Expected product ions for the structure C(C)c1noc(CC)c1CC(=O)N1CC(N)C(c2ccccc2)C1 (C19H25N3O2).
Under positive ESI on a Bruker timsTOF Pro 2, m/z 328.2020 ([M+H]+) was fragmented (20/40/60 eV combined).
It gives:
82.0650 5 C5H8N+
91.0544 18 C7H7+
110.0603 37 C6H8NO+
117.0698 8 C9H9+
127.0547 5 C10H7+
128.0623 15 C10H8+
129.0702 40 C10H9+
138.0918 33 C8H12NO+
144.0808 4 C10H10N+
146.0969 100 C10H12N+
163.1233 9 C10H15N2+
166.0867 14 C9H12NO2+
188.1074 12 C12H14NO+
189.1039 6 C11H13N2O+
272.1781 3 C16H22N3O+
328.2024 94 C19H26N3O2+
